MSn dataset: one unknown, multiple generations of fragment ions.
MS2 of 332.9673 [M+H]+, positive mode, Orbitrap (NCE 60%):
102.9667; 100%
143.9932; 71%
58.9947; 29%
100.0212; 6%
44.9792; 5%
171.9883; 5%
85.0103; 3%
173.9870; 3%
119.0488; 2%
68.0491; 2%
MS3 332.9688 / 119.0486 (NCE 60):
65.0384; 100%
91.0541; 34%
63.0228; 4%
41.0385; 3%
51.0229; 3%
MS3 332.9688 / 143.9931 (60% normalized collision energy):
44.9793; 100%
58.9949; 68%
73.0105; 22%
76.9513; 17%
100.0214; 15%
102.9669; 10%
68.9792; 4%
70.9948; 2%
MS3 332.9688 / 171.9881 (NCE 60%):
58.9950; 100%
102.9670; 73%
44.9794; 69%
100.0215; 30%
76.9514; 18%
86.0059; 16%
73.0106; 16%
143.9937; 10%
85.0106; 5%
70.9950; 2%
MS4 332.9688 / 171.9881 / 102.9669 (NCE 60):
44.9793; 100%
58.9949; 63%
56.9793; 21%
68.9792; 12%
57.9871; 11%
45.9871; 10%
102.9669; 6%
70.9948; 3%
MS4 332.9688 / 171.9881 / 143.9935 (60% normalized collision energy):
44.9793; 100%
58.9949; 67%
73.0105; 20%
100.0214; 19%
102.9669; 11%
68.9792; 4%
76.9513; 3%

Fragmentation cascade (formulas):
C12H11Cl2N2OS2+, minus C7H5Cl2NO gives C5H6NS2+
C12H11Cl2N2OS2+, minus C6H5Cl2N gives C6H6NOS2+, minus CO gives C5H6NS2+
Elemental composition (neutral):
C12H10Cl2N2OS2
Assigned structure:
Cc1csc(SCC(=O)Nc2c(Cl)cccc2Cl)n1
